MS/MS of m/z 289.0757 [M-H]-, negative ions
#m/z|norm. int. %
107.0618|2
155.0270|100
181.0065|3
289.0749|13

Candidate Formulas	C15H15ClN2O2 (+2.7 ppm), C12H19Cl2F3 (+4.8 ppm), C7H19ClN4O4S (+4.9 ppm), C10H21ClFO4P (-7.0 ppm), C16H10N4O2 (+9.0 ppm); 49 CHNOPSFCl formulas within 10 ppm
Formula	C15H15ClN2O2
Precursor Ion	C15H14ClN2O2-
Fragments	155.0270 C8H8ClO-
Smiles	COc1cc(Cl)cc(CC(=O)Nc2cnccc2C)c1
Instrument	Bruker timsTOF Pro 2
Collision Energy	stepped 20/40/60 eV
Ccs	169.6
